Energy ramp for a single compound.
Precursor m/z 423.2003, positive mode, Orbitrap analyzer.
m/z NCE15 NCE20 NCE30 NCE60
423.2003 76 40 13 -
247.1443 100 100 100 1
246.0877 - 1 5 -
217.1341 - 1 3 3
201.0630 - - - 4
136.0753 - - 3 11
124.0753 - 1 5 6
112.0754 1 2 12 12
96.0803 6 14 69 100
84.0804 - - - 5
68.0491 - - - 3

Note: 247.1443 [C14H19N2O2+] is the top peak at low CE, replaced by 96.0803 [C6H10N+] once the energy is high.
adduct: [M+H]+
fragments: 247.1443 C14H19N2O2+, 136.0753 C8H10NO+, 112.0754 C6H10NO+, 96.0803 C6H10N+
formula: C21H25F3N4O2
smiles: COc1ccccc1NC(=O)CN1CCCC(N(C)c2ncccc2C(F)(F)F)C1
name: N-(2-methoxyphenyl)-2-(3-{methyl[3-(trifluoromethyl)pyridin-2-yl]amino}piperidin-1-yl)acetamide
